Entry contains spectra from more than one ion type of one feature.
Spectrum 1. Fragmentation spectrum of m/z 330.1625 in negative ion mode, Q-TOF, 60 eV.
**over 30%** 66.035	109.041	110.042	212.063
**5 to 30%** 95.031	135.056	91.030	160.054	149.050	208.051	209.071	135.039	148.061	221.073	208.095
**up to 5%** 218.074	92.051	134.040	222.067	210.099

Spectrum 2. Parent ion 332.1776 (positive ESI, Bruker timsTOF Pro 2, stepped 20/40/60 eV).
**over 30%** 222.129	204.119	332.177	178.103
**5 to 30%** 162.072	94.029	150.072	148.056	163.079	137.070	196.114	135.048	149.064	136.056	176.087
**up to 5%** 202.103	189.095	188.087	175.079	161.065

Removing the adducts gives 331.1698 from 330.1625 as [M-H]-; 331.1703 from 332.1776 as [M+H]+.
Formula	C18H22FN3O2
Fragments	from the [M-H]- precursor, 212.063 C12H7FN3-; 110.042 C6H5FN-; 109.041 C5H5N2O-; 95.031 C6H4F-; 66.035 C4H4N-
Smiles	C(=O)(NC(C)c1cc(F)ccc1N1CCC(O)CC1)c1ccc[nH]1
